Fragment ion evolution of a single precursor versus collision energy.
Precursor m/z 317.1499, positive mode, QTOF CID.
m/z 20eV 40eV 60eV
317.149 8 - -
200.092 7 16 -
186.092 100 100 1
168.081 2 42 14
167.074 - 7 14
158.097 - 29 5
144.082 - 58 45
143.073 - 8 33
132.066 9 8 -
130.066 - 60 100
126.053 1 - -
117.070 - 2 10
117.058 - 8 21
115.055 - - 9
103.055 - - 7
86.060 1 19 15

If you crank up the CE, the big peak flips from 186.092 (C12H12NO+) to 130.066 (C9H8N+).
What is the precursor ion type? [M+H]+. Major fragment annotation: 200.092 C9H14NO4+, 186.092 C12H12NO+, 168.081 C12H10N+, 167.074 C12H9N+, 158.097 C11H12N+, 144.082 C10H10N+, 143.073 C10H9N+, 130.066 C9H8N+. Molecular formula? C17H20N2O4. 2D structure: O=C(O)C1CN(C(=O)CCCc2c[nH]c3ccccc23)CCO1.
